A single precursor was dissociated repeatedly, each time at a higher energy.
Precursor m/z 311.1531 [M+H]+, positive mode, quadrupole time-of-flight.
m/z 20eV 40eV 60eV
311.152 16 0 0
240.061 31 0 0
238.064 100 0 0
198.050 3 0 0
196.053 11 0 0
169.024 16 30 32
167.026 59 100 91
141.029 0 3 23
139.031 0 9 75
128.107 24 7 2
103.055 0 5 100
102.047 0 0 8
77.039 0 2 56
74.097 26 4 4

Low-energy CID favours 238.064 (C12H13ClNO2+), whereas high-energy CID favours 103.055 (C8H7+).
1. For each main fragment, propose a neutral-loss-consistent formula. 238.064 C12H13ClNO2+; 196.053 C10H11ClNO+; 167.026 C9H8ClO+; 139.031 C8H8Cl+; 128.107 C7H14NO+; 103.055 C8H7+; 77.039 C6H5+; 74.097 C4H12N+
2. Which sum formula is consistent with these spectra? C16H23ClN2O2
3. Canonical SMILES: C(CC(=O)N(CC)CC)NC(=O)c1cc(C)c(C)cc1Cl
